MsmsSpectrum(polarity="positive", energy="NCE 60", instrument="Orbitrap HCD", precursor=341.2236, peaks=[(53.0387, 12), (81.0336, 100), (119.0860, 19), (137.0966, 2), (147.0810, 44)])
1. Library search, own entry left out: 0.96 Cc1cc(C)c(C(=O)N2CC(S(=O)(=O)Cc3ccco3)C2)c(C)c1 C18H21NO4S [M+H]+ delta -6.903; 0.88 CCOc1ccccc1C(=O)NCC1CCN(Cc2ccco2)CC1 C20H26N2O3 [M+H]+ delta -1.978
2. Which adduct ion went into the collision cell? [M+H]+
3. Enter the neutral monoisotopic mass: 340.2151
4. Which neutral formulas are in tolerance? C11H29FN8OS (-1.7 ppm), C20H33ClO2 (-1.7 ppm), C13H30ClFN6O (+2.8 ppm), C15H30F2N2O4 (-3.1 ppm), C21H28N2O2 (+3.7 ppm); 14 CHNOPSFCl formulas within 5 ppm
5. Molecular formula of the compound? C21H28N2O2
6. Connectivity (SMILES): Cc1cc(C)c(C(=O)NCC2CCN(Cc3ccco3)CC2)c(C)c1
